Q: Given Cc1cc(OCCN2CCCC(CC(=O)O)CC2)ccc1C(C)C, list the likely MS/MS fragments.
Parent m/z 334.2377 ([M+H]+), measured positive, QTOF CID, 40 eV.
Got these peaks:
334.238 7
184.133 100
177.128 5
166.123 9
138.128 6
135.081 6
124.112 6
123.081 7
112.112 10
99.081 3
98.097 10
96.081 3
95.086 14
93.070 3
81.070 8
72.081 7
Ion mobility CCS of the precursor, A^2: 188.0
